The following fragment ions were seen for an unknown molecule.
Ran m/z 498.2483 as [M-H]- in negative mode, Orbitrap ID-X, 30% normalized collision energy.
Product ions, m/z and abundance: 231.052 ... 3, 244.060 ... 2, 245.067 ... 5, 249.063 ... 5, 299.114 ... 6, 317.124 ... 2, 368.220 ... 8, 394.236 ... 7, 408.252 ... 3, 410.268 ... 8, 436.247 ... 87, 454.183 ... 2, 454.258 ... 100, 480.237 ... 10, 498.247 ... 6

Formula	C28H37NO7
Smiles	CC(C)=CCCC(C)=CCCC(C)=CCc1c(O)cc2c(c1O)CN(C(CCC(=O)O)C(=O)O)C2=O
